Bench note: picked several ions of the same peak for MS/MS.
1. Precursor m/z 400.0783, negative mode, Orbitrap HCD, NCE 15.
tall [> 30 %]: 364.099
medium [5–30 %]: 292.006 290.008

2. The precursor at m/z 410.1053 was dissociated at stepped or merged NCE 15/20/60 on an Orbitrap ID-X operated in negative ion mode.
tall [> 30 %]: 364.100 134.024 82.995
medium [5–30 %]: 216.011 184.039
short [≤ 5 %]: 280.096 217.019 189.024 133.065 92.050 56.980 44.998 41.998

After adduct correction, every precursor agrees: 365.1089 from 400.0783 as [M+Cl]-, 365.1071 from 410.1053 as [M+HCOO]-.
formula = C21H19NO3S
smiles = C(Oc1cccc(NC(=O)c2cccs2)c1)C(=O)c1ccc(C)c(C)c1
